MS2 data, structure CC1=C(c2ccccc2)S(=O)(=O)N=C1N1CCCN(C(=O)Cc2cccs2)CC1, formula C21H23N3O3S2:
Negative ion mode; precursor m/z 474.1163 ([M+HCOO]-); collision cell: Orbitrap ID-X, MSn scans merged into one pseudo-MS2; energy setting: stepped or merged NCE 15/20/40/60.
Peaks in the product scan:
44.9977,100
364.1485,33
128.0505,25
428.1102,20
304.1122,10
240.1502,8
238.0692,4
82.9961,4
247.0542,4
366.1641,3
264.0485,2
237.0615,2
